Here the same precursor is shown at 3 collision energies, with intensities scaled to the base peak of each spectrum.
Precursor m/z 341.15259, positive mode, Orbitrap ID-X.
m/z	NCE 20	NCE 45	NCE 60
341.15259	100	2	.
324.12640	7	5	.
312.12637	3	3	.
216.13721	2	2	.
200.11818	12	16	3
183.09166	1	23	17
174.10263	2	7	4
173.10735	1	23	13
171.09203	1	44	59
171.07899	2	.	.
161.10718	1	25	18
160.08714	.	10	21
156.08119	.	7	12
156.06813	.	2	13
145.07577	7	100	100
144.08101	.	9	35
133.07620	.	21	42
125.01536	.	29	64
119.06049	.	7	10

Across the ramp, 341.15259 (C19H22ClN4+) is the base peak at the low end and 145.07577 (C9H9N2+) at the high end.
1. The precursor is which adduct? [M+H]+
2. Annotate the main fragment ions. 200.11818 C12H14N3+, 183.09166 C12H11N2+, 173.10735 C11H13N2+, 171.09203 C11H11N2+, 161.10718 C10H13N2+, 160.08714 C9H10N3+, 156.08119 C11H10N+, 156.06813 C10H8N2+
3. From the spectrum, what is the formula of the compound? C19H21ClN4
4. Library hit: Liproxstatin-1
5. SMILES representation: Clc1cccc(CN=C2Nc3ccccc3NC23CCNCC3)c1
